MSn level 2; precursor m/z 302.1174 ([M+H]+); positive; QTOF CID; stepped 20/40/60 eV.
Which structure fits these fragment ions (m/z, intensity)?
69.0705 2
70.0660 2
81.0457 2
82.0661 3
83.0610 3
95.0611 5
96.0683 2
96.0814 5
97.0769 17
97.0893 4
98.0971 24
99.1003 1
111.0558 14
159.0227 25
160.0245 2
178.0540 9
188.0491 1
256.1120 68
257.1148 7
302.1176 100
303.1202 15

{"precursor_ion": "C12H20N3O4S+", "fragments": "256.1120 C11H18N3O2S+; 178.0540 C6H12NO3S+; 159.0227 C5H7N2O2S+; 98.0971 C6H12N+; 97.0893 C6H11N+; 97.0769 C5H9N2+; 96.0814 C6H10N+; 95.0611 C5H7N2+", "formula": "C12H19N3O4S", "rdbe": "5", "smiles": "Cc1cnn(C)c1S(=O)(=O)N1CCCC(C)C1C(=O)O"}
